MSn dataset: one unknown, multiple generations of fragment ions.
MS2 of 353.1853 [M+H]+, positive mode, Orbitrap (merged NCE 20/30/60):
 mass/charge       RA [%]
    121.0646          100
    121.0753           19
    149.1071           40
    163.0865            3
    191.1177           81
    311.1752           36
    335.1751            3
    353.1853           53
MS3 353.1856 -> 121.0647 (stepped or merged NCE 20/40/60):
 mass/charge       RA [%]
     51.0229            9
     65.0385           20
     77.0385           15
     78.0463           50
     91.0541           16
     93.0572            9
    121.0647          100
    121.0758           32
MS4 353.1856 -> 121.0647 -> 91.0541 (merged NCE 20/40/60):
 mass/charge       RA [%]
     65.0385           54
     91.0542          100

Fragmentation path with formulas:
C21H25N2O3+ -(C13H16N2O2)-> C8H9O+ -(CH2O)-> C7H7+
Which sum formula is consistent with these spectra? C21H24N2O3. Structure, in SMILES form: COc1ccc(CCC(=O)Nc2ccc3c(c2)N(C(C)=O)CCC3)cc1.
